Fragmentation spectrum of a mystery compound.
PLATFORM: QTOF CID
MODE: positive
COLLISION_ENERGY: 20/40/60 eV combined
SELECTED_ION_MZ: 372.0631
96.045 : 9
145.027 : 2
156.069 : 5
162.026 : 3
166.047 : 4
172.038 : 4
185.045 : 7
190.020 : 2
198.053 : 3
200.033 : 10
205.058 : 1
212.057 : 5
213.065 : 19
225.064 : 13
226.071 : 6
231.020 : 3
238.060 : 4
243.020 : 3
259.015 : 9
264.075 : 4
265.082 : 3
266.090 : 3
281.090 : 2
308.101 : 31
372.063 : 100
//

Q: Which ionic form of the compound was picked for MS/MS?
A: [M+H]+
Q: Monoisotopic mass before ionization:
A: 371.0551
Q: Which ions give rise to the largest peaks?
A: 259.015 C10H6F3N2OS+, 213.065 C10H8F3N2+
Q: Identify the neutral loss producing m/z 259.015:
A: C5H7NO2
Q: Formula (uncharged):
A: C15H12F3N3O3S
Q: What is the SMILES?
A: Cc1cc(CS(=O)(=O)c2nccn2-c2ccc(C(F)(F)F)cc2)no1
